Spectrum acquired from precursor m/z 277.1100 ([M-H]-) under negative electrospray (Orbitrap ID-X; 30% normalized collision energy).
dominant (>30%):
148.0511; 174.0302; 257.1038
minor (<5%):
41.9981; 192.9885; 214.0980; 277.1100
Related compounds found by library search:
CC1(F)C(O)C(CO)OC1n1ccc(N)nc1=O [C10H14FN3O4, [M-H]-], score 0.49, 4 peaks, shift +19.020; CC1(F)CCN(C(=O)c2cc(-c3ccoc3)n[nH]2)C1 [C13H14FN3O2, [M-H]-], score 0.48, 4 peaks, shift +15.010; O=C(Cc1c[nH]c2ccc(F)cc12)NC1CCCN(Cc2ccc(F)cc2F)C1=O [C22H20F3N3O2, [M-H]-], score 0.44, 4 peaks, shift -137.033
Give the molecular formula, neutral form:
C13H15FN4O2
Key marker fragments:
41.9981 = cyanate
Canonical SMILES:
O=C1NCc2cc(NC(=O)N3CCCC(F)C3)cnc21
